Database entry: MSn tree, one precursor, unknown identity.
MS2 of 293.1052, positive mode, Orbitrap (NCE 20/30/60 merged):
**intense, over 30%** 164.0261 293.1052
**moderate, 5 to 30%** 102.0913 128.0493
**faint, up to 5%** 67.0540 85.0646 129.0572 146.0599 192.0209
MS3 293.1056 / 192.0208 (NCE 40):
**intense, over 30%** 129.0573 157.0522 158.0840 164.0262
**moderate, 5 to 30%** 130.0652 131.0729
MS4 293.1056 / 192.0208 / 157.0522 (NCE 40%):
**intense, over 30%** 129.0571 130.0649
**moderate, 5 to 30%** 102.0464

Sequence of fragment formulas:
C15H18ClN2O2+, minus C5H11NO gives C10H7ClNO+, minus Cl gives C10H7NO+
Which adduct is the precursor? [M+H]+. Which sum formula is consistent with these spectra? C15H17ClN2O2. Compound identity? 2-(6-chloro-1H-indol-3-yl)-N-[(oxolan-3-yl)methyl]acetamide. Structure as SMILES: C(=O)(Cc1c[nH]c2cc(Cl)ccc12)NCC1CCOC1.
